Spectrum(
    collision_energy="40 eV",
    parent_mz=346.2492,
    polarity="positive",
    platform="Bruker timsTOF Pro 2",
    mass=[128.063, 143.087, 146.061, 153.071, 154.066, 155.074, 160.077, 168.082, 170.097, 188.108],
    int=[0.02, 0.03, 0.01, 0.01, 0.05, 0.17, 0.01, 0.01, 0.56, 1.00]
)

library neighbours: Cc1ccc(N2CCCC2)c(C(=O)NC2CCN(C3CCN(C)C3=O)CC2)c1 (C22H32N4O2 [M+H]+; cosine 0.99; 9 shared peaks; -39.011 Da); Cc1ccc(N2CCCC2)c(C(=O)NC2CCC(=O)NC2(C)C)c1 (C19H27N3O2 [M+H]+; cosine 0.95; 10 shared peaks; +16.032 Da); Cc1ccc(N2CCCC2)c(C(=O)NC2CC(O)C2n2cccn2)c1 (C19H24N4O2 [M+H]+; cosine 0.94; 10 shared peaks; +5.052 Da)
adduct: [M+H]+
candidate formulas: C20H31N3O2 (+0.9 ppm), C13H31N9S (-1.1 ppm), C15H32ClN7 (+3.3 ppm), C15H31F4N3O (+4.6 ppm); 13 CHNOPSFCl formulas within 10 ppm
formula: C20H31N3O2
groups: amide, methoxy, tertiary amine, aniline nitrogen, benzene ring, piperazine, pyrrolidine
smiles: C1CN(CCOC)C(C)CN1C(=O)c1cc(C)ccc1N1CCCC1
name: 1-(2-methoxyethyl)-2-methyl-4-[5-methyl-2-(pyrrolidin-1-yl)benzoyl]piperazine
